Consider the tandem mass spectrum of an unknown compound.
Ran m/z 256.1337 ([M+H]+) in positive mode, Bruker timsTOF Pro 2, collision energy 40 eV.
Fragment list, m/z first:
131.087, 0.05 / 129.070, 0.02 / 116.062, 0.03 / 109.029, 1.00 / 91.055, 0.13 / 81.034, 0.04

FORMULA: C16H17NO2
GROUPS: amide, benzene ring, furan
SMILES: Cc1ccoc1C(=O)NCC1(c2ccccc2)CC1
NAME: 3-methyl-N-[(1-phenylcyclopropyl)methyl]furan-2-carboxamide
